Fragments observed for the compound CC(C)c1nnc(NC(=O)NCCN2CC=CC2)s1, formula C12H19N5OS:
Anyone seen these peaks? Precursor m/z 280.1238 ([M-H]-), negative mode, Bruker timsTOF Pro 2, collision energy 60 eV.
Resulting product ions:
| mass/charge | rel_int |
| :--- | :--- |
| 72.986 | 100 |
| 102.038 | 9 |
| 142.044 | 21 |
Collision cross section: 174.6
